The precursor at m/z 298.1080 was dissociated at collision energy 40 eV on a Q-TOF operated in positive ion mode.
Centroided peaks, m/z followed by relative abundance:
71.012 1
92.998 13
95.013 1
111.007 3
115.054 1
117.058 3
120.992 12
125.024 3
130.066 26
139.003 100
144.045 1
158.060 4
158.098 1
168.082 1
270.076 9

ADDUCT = [M+H]+
CANDIDATE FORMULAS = C17H15NO4 (+2.1 ppm), C9H19N3O6S (+4.3 ppm), C11H17F2NO6 (-5.6 ppm), C15H12FN5O (-6.3 ppm); 37 CHNOPSFCl formulas within 10 ppm
FORMULA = C17H15NO4
SMILES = O=C(O)c1coc(C(=O)N2CC3(CCC3)c3ccccc32)c1
